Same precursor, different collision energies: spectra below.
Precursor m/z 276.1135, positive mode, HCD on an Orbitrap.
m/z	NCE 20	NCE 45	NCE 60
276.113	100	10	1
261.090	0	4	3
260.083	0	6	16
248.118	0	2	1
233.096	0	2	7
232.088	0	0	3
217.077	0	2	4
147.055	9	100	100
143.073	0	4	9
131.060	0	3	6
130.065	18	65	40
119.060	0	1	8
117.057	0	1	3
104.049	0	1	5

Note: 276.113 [C17H14N3O+] is the top peak at low CE, replaced by 147.055 [C8H7N2O+] once the energy is high.
Question: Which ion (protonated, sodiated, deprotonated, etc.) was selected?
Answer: [M+H]+
Question: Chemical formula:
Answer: C17H13N3O
Question: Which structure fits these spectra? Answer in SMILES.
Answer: c12ccccc1c(C=C1C(=O)Nc3cccnc31)cn2C
